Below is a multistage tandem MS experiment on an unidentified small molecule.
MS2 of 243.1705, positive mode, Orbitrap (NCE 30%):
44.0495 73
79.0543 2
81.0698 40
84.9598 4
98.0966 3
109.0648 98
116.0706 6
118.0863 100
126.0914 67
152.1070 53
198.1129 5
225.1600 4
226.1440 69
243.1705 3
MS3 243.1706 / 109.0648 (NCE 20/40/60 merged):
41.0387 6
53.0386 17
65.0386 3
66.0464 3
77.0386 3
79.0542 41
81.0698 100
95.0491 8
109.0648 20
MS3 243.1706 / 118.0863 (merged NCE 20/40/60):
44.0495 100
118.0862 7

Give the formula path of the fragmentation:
C12H23N2O3+, minus C5H14N2O2 gives C7H9O+
C12H23N2O3+, minus C7H11NO gives C5H12NO2+
Question: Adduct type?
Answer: [M+H]+
Question: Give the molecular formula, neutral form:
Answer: C12H22N2O3
Question: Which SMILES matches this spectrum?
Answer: CCOC(=O)C(C)NC(=O)C1CCCC1CN
